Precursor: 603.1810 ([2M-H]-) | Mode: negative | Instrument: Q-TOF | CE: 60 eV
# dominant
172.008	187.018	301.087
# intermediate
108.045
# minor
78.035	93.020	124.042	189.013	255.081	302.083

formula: C12H18N2O5S
fragments: 301.087 C12H17N2O5S-; 187.018 C6H7N2O3S-; 172.008 C6H6NO3S-; 108.045 C6H6NO-
smiles: COc1cncc(S(=O)(=O)NC(CC(C)C)C(=O)O)c1
